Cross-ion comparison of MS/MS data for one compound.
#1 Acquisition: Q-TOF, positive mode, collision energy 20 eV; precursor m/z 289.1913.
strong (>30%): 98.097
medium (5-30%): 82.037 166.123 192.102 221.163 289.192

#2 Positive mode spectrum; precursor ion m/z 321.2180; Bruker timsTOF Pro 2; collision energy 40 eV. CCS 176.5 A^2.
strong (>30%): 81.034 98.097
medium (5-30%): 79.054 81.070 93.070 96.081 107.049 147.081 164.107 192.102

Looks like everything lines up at 320.2102 from 289.1913 as [M+H-CH3OH]+, 320.2107 from 321.2180 as [M+H]+ neutral.
- MolecularFormula: C18H28N2O3
- Peak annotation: from the [M+H-CH3OH]+ precursor, 221.163 C13H21N2O+; 192.102 C11H14NO2+; 166.123 C10H16NO+; 98.097 C6H12N+
- Candidate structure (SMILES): COC1CCC(NC(=O)N2CCCCCC2c2ccco2)CC1
